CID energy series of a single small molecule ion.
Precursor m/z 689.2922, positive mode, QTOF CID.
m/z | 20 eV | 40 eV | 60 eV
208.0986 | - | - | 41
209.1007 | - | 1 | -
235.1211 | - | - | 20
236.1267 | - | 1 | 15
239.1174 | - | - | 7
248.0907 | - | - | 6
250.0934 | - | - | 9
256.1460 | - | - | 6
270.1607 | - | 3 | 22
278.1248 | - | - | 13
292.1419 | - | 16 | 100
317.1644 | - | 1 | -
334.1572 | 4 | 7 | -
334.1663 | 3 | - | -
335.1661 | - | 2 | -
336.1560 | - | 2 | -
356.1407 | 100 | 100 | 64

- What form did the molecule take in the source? [2M+Na]+
- What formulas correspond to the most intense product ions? 292.1419 C16H19N3NaO+
- what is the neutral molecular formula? C17H23N3O2S
- Give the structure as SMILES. CC(CS(C)=O)N(C)C(=O)c1cc(N(C)C)c2ccccc2n1
- Title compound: 4-(dimethylamino)-N-(1-methanesulfinylpropan-2-yl)-N-methylquinoline-2-carboxamide
